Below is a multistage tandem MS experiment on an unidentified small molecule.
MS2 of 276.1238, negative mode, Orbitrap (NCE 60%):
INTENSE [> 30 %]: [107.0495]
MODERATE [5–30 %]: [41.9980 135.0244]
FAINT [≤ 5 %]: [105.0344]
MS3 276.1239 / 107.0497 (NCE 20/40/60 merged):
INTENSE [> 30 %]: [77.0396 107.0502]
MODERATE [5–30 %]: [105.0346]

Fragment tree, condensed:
C15H18NO4-, minus C8H11NO3 gives C7H7O-
By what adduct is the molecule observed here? [M-H]-
MolecularFormula: C15H19NO4
Predicted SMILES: CC1CCC(C(=O)O)CN1C(=O)OCc1ccccc1
